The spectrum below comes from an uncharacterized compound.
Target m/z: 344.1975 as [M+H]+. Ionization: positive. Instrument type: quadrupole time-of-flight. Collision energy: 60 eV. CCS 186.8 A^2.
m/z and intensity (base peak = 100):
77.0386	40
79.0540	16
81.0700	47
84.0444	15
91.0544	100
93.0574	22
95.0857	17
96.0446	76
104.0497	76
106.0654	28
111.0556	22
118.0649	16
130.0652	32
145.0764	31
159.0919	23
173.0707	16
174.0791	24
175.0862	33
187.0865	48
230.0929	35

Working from [M+H]+: M = 344.1975 - 1.0073 = 343.1902 Da.
Of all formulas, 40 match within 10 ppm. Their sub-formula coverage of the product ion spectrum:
C12H25N9OS -0.2 ppm, 91%
C19H25N3O3 +1.8 ppm, 100%
C17H30NO4P -3.0 ppm, 86%
C17H24F3N3O +9.0 ppm, 91%
C15H21N9O +9.7 ppm, 100%
C15H21N9O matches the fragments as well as C19H25N3O3; still, the formula is C19H25N3O3 (+1.8 ppm, RDBE 9).
Here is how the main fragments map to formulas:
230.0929 C12H12N3O2+, loss of C7H14O
187.0865 C11H11N2O+, loss of C8H15NO2
104.0497 C7H6N+, loss of C12H20N2O3
96.0446 C5H6NO+, loss of C14H20N2O2
91.0544 C7H7+, loss of C12H19N3O3
81.0700 C6H9+, loss of C13H17N3O3
77.0386 C6H5+, loss of C13H21N3O3; phenyl
Annotation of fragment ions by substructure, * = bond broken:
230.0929 *C(=O)NCc1cc(=O)n(-c2ccccc2)n1C
187.0865 *Cc1cc(=O)n(-c2ccccc2)n1C
81.0700 *C1(*)CCCCC1
77.0386 *c1ccccc1
Final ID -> Cn1c(CNC(=O)CC2(O)CCCCC2)cc(=O)n1-c1ccccc1 | C19H25N3O3
